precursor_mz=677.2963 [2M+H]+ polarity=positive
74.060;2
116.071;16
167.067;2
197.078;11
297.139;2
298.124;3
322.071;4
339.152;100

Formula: C17H20F2N2O3
Major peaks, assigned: 339.152 C17H21F2N2O3+
Identify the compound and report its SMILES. C1C(NC(=O)C2(c3ccc(F)cc3F)CCOCC2)CN1C(C)=O
Which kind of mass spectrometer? Bruker timsTOF Pro 2
CE: stepped 20/40/60 eV
CCS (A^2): 256.8
